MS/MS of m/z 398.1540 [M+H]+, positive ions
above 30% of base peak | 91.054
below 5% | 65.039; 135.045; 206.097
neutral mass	397.1460
candidate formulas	C21H23N3O3S (+1.8 ppm), C14H17F6N7 (+4.4 ppm), C10H20F5N7O4 (-7.5 ppm); 118 CHNOPSFCl formulas within 10 ppm
formula	C21H23N3O3S
diagnostic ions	91.054 = benzyl/tropylium
rdbe	12
name	1-benzyl-N-[2-(1,1-dioxo-1lambda6,2-thiazolidin-2-yl)ethyl]-1H-indole-3-carboxamide
smiles	O=C(NCCN1CCCS1(=O)=O)c1cn(Cc2ccccc2)c2ccccc12
instrument	Bruker timsTOF Pro 2
collision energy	60 eV
ccs	194.2
